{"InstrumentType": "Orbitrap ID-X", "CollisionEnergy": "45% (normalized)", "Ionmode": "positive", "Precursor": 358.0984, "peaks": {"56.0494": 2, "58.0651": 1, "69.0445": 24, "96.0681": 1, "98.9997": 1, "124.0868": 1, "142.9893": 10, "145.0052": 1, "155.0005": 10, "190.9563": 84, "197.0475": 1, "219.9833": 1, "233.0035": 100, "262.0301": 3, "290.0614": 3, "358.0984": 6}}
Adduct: [M+H]+
Neutral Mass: 357.0914
Formula: C15H20ClN3O3S
Smiles: CCCOc1cc(S(=O)(=O)NCCCn2ccnc2)ccc1Cl
